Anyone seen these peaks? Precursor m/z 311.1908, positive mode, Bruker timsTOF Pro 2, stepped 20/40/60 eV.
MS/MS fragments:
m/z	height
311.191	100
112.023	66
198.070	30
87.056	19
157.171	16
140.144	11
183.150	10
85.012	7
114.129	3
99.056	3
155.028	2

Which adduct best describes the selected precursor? [M+H]+. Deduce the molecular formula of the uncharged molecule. C15H26N4OS. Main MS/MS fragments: 198.070 C8H12N3OS+, 112.023 C5H6NS+, 87.056 C3H7N2O+. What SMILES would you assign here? CCC1CCCCN1CCNC(=O)NCc1scnc1C.
